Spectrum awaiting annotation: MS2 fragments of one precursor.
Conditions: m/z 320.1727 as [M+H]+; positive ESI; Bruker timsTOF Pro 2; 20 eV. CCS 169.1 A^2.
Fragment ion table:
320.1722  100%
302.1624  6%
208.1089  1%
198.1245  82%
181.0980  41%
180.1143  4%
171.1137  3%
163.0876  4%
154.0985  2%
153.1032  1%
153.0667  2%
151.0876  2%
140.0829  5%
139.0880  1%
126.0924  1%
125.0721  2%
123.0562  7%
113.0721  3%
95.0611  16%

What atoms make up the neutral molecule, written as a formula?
C15H21N5O3
Can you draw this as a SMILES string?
CCn1cc(OC2COCC2NC(=O)Cc2cnn(C)c2)cn1
